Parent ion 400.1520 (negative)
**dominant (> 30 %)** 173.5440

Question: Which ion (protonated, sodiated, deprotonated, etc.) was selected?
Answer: [M+Cl]-
Question: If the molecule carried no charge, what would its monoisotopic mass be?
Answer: 365.1827
Question: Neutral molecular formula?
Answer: C18H22F3N5
Question: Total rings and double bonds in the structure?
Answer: 9
Question: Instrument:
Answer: Orbitrap ID-X
Question: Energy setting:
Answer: merged NCE 15/20/60
